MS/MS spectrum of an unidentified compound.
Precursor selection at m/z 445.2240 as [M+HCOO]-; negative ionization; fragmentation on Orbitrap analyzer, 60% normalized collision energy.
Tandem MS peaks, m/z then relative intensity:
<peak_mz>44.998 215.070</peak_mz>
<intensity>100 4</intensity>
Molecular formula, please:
C24H32O5
Molecule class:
Lipids and lipid-like molecules > Steroids and steroid derivatives
Deduced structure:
CC12CCC(O)CC1CCC1C2CCC2(C)C(c3ccc(=O)oc3)C(O)C3OC132
Name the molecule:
Desacetylcinobufagin
